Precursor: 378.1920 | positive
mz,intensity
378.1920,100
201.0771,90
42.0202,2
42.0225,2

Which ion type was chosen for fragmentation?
[M+H]+
Chemical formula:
C21H23N5O2
Output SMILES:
CC1CN(C(=O)NCc2ccc(-n3ccnc3)nc2)CC(c2ccccc2)O1
Which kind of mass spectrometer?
Orbitrap ID-X
Which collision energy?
20% (normalized)
